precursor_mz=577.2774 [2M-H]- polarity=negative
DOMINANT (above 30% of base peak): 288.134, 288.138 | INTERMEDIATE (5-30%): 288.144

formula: C15H19N3O3
fragments: 288.134 C15H18N3O3-
instrument: Bruker timsTOF Pro 2
collision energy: 20 eV
ccs: 229.9
